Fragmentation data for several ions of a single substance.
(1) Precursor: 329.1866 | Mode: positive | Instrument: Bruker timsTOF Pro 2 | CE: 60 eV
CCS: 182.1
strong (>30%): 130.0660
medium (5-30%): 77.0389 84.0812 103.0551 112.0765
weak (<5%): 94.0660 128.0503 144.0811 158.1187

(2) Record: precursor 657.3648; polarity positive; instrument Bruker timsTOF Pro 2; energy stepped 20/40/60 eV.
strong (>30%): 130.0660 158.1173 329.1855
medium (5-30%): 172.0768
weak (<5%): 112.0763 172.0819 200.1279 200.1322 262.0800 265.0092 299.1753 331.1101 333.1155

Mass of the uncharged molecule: 328.1793 from 329.1866 as [M+H]+, 328.1788 from 657.3648 as [2M+H]+.
Formula	C19H24N2O3
Fragments	from the [2M+H]+ precursor, 329.1855 C19H25N2O3+; 172.0768 C11H10NO+; 158.1173 C8H16NO2+; 130.0660 C9H8N+
Smiles	CCOC(=O)C1CCN(C(=O)CCc2c[nH]c3ccccc23)CC1
Name	ethyl 1-[3-(1H-indol-3-yl)propanoyl]piperidine-4-carboxylate
